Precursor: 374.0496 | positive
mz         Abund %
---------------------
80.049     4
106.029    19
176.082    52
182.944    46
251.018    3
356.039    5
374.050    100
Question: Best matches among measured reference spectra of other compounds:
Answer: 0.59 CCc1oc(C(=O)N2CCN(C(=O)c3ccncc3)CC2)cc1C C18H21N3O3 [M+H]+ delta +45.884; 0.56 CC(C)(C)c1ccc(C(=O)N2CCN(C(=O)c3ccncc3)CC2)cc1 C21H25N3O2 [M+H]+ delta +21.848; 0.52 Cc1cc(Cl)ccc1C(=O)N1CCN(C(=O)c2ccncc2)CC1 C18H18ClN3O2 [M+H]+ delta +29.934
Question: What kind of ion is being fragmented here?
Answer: [M+H]+
Question: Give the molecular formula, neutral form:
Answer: C17H16BrN3O2
Question: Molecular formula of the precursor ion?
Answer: C17H17BrN3O2+
Question: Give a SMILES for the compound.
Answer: c1cc(C2(O)CC(CC)=NN2C(=O)c2ccncc2)ccc1Br
Question: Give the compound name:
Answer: 5-(4-bromophenyl)-3-ethyl-1-isonicotinoyl-4,5-dihydro-1H-pyrazol-5-ol
Question: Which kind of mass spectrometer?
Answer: Orbitrap ID-X
Question: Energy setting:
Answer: NCE 20
